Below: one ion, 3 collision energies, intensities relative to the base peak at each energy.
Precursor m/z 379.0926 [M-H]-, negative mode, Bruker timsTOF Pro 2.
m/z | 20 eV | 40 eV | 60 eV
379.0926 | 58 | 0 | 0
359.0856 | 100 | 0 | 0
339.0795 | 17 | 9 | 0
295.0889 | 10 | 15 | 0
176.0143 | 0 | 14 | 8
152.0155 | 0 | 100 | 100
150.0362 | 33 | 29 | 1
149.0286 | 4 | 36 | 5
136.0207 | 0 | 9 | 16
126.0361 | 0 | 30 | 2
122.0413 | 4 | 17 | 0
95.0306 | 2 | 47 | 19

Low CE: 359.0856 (C18H13F2N2O4-) most intense. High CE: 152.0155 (C7H3FNO2-) most intense.
fragments: 359.0856 C18H13F2N2O4-; 339.0795 C18H12FN2O4-; 295.0889 C17H12FN2O2-; 152.0155 C7H3FNO2-; 150.0362 C8H5FNO-; 149.0286 C8H4FNO-; 136.0207 C7H3FNO-; 126.0361 C6H5FNO-
formula: C18H15F3N2O4
smiles: FC(F)COc1cc(F)ccc1NC(=O)c1cccc(N2CCOC2=O)c1
name: N-[2-(2,2-difluoroethoxy)-4-fluorophenyl]-3-(2-oxo-1,3-oxazolidin-3-yl)benzamide
